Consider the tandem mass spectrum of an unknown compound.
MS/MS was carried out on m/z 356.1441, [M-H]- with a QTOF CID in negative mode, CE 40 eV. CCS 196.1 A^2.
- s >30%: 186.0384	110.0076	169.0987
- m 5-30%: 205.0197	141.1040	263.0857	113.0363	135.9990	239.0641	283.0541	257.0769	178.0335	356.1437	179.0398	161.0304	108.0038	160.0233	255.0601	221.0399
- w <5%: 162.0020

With [M-H]- as the ion type, we get M = 356.1441 + 1.0073 = 357.1514.
Entry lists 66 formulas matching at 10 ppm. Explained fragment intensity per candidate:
C19H23N3O2S +0.8 ppm, 99%
C11H19N9O5 +1.3 ppm, 85%
C16H24FN3O3S -2.4 ppm, 86%
C14H24ClN7S +3.2 ppm, 87%
C12H20FN9OS +5.1 ppm, 96%
Formula C19H23N3O2S matches the most product ion signal (+0.8 ppm, 10 rings plus double bonds).
Explaining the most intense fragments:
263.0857 C13H15N2O2S-, loss of C6H7N
205.0197 C10H7NO2S-, loss of C9H15N2
186.0384 C11H8NS-, loss of C8H14N2O2
169.0987 C8H13N2O2-, loss of C11H9NS
141.1040 C7H13N2O-, loss of C12H9NOS
113.0363 C4H5N2O2-, loss of C15H17NS
110.0076 C5H4NS-, loss of C14H18N2O2
Fragment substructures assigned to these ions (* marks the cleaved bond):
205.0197 *Sc1ccc(C(=O)NC(C)C(*)=O)cc1
186.0384 *c1ccc(Sc2ccccn2)cc1
169.0987 *C(=O)NC(C)C(=O)NC(C)(C)C
141.1040 *NC(C)C(=O)NC(C)(C)C
The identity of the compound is CC(NC(=O)c1ccc(Sc2ccccn2)cc1)C(=O)NC(C)(C)C, formula C19H23N3O2S.
